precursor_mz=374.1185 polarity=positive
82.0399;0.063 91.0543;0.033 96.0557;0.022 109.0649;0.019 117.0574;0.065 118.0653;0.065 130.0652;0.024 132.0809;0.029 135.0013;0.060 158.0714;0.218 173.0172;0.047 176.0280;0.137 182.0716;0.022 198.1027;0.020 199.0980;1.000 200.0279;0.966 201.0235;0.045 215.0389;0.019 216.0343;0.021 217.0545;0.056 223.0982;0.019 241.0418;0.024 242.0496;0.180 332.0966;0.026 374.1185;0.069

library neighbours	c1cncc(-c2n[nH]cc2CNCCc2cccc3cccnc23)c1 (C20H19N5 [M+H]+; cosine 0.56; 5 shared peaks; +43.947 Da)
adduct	[M+H]+
formula	C19H15N7S
groups	aniline nitrogen; benzene ring; pyrimidine
smiles	n1c(-c2cccc(C)c2)nc2nc(C)cc(Nc3cccc4nsnc34)n12
instrument	Orbitrap ID-X
collision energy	NCE 60%
